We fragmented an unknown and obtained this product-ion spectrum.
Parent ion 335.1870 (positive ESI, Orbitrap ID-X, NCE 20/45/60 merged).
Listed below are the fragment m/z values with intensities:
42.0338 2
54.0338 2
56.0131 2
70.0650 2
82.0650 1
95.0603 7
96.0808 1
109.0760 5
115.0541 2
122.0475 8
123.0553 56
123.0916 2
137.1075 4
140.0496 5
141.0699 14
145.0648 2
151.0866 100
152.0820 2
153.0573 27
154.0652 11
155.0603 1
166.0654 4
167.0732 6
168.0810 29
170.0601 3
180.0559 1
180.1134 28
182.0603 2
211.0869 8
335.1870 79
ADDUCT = [M+H]+
FORMULA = C20H22N4O
SMILES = CCn1nc(C)c(C(=O)N2CC=C(c3ccc(C#N)cc3)CC2)c1C
NAME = 4-[1-(1-ethyl-3,5-dimethyl-1H-pyrazole-4-carbonyl)-1,2,3,6-tetrahydropyridin-4-yl]benzonitrile
